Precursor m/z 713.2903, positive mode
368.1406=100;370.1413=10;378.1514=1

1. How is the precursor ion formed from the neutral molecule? [2M+Na]+
2. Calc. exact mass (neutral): 345.1511
3. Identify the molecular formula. C18H23N3O2S
4. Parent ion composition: C36H46N6NaO4S2+
5. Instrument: Bruker timsTOF Pro 2
6. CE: 40 eV
7. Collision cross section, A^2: 267.1
